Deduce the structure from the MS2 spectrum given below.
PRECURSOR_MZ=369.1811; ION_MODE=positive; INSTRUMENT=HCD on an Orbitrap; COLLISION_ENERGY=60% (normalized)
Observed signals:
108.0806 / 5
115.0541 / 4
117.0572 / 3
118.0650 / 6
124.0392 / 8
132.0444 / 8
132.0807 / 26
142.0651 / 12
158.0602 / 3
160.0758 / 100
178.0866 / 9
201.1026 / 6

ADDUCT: [M+H]+
FORMULA: C21H24N2O4
SMILES: C1C2C(C)OC=C(C(=O)OC)C2CC2N1CCC21C(=O)Nc2ccccc21
NAME: Mitraphylline
